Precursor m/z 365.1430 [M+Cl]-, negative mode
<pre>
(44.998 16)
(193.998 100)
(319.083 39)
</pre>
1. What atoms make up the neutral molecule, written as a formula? C22H22N2O
2. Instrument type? Orbitrap ID-X, MSn scans merged into one pseudo-MS2
3. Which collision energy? stepped or merged NCE 15/20/40/60
